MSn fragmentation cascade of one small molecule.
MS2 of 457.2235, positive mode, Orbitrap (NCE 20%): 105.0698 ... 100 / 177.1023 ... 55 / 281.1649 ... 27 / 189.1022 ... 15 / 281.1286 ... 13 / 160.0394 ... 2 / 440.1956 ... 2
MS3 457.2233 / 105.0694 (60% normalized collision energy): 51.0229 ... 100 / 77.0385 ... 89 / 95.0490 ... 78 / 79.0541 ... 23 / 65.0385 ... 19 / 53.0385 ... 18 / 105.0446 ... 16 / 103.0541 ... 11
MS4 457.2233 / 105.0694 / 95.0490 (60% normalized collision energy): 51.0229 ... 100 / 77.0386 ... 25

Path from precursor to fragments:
C27H29N4O3+, minus C19H20N4O3 gives C8H9+
{"adduct": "[M+H]+", "formula": "C27H28N4O3", "smiles": "Cc1ccc(CNC(=O)c2cccc(CNC(=O)Nc3ccc4c(c3)CCC(=O)N4C)c2)cc1"}
